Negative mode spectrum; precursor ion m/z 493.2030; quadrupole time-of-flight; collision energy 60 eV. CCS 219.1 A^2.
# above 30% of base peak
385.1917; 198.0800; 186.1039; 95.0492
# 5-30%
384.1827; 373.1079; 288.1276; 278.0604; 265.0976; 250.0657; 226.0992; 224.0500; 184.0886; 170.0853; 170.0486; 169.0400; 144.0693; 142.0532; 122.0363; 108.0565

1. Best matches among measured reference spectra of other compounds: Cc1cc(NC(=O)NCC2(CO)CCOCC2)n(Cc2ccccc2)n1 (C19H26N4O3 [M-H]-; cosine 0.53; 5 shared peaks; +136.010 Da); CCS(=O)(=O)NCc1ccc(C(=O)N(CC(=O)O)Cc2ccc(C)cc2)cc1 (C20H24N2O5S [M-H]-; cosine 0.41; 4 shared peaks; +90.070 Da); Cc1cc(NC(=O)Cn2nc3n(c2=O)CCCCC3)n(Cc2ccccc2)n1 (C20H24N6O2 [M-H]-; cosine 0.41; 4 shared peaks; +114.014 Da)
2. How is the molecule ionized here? [M-H]-
3. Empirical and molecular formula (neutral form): C25H30N6O3S
4. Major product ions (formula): 384.1827 C23H22N5O-; 278.0604 C12H12N3O3S-; 250.0657 C11H12N3O2S-; 226.0992 C13H12N3O-; 224.0500 C9H10N3O2S-; 186.1039 C11H12N3-; 184.0886 C11H10N3-; 122.0363 C5H4N3O-
5. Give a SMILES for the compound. n1(CC)c(CCC(=O)Nc2cc(C)nn2Cc2ccccc2)nc2cc(S(=O)(=O)N(C)C)ccc21
